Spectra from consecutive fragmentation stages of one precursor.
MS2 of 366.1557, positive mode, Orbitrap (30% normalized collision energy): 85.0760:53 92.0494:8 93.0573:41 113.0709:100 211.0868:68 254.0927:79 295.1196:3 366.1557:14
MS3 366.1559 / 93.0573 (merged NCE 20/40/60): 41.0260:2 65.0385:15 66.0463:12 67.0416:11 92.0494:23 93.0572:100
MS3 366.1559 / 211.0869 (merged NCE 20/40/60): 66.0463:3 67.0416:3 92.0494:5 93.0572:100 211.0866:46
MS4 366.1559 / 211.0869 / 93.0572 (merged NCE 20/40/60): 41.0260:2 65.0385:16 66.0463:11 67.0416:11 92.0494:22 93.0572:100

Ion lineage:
C19H20N5O3+, minus C13H13N4O3 gives C6H7N+
Which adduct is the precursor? [M+H]+. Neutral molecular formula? C19H19N5O3. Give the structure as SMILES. c1(OCc2cccnc2)cccc(-c2noc(C3CN(C)C(=O)CN3)n2)c1.
